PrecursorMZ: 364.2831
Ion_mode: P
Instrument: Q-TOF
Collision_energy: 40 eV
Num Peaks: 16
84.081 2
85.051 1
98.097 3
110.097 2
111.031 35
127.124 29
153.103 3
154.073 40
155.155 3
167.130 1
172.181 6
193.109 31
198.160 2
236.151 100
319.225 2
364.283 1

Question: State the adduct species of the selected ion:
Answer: [M+H]+
Question: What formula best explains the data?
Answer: C18H33N7O
Question: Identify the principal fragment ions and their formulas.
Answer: 236.151 C11H18N5O+, 193.109 C9H13N4O+, 172.181 C9H22N3+, 154.073 C5H8N5O+, 127.124 C7H15N2+, 111.031 C3H3N4O+
Question: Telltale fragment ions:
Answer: 84.081 = tetrahydropyridinium (piperidine type)
Question: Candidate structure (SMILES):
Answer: CN(C)C1CCN(CCNC(=O)Nc2ncn(C3CCCCC3)n2)CC1
